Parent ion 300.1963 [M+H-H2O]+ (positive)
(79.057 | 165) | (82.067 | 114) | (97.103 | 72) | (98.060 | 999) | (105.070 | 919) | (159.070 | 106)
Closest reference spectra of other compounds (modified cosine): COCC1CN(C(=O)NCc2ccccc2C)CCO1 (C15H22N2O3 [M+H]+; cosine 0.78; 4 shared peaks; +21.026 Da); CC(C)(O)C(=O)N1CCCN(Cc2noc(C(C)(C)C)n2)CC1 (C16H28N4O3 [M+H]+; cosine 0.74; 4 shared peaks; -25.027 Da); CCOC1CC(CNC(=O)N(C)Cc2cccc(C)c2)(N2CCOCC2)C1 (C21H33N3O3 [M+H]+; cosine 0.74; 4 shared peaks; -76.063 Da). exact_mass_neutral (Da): 317.1991. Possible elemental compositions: C19H27NO3 (+1.6 ppm), C13H28N5O2P (+4.8 ppm), C17H26F3NO (+9.3 ppm); 13 CHNOPSFCl formulas within 10 ppm. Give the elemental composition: C19H27NO3. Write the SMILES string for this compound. Cc1cccc(C2(CNC(=O)C3(O)CCOCC3)CCCC2)c1. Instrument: Bruker timsTOF Pro 2. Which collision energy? 40 eV. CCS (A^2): 171.2.
